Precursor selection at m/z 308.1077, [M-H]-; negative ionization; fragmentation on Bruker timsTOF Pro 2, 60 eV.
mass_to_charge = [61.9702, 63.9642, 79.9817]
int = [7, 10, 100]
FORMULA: C14H19N3O3S
FRAGMENTS: 79.9817 H2NO2S-; 63.9642 O2S-; 61.9702 NOS-
GROUPS: amide; sulfonamide; benzene ring
SMILES: O=S(N)(=O)N(Cc1ccc(C(=O)NC2CC2)cc1)C1CC1
